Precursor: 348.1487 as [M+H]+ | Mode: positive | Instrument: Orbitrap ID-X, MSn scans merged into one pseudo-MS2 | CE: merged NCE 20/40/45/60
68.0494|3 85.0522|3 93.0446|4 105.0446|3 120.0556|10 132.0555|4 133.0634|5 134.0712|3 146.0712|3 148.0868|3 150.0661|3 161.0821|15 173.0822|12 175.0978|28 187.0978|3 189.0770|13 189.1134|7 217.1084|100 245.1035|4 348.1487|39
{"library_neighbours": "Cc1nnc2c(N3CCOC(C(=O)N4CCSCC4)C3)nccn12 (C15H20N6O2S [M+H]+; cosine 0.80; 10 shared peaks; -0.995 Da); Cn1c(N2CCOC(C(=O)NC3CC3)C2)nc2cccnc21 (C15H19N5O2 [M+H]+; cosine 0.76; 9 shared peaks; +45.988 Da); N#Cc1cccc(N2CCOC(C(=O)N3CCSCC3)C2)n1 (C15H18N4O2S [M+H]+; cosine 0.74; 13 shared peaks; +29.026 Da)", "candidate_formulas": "C16H21N5O2S (-0.5 ppm), C13H19F2N5O4 (+2.6 ppm), C11H24F3N5S2 (-3.2 ppm), C15H25NO6S (+3.4 ppm), C13H28ClFNO4P (-4.1 ppm); 30 CHNOPSFCl formulas within 5 ppm", "formula": "C16H21N5O2S", "fragments": "217.1084 C11H13N4O+, 175.0978 C9H11N4+, 161.0821 C8H9N4+", "smiles": "Cc1cc2c(N3CCOC(C(=O)N4CCSCC4)C3)nccn2n1"}
